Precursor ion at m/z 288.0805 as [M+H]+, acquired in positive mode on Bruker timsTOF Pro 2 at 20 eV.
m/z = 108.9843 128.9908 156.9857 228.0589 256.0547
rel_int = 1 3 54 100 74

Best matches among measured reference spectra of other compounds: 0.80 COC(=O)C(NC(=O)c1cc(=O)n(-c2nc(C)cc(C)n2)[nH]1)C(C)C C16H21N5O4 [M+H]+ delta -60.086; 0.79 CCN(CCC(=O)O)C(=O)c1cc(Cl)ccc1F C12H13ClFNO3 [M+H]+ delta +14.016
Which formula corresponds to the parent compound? C13H15ClFNO3
Q: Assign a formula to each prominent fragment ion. 256.0547 C12H12ClFNO2+; 228.0589 C11H12ClFNO+; 156.9857 C7H3ClFO+; 128.9908 C6H3ClF+
Ring/double-bond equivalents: 6
Identify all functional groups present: ester; amide; methoxy; benzene ring; aryl fluoride; aryl chloride
Name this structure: methyl 3-[(2-chloro-3-fluorophenyl)formamido]-2,2-dimethylpropanoate
What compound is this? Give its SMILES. COC(=O)C(C)(C)CNC(=O)c1cccc(F)c1Cl
